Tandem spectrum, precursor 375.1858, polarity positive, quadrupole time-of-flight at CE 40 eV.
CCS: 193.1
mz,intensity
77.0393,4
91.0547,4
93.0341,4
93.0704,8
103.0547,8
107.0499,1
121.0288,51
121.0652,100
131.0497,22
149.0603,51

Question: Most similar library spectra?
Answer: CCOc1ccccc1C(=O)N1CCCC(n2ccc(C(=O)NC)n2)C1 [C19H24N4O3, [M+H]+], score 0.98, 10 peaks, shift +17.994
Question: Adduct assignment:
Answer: [M+H]+
Question: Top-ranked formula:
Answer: C19H26N4O2S
Question: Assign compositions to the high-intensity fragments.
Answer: 149.0603 C9H9O2+; 121.0652 C8H9O+; 121.0288 C7H5O2+
Question: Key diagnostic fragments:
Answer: 77.0393 = phenyl
Question: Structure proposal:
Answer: CCOc1ccccc1C(=O)N1CCN(c2nnc(C(C)(C)C)s2)CC1
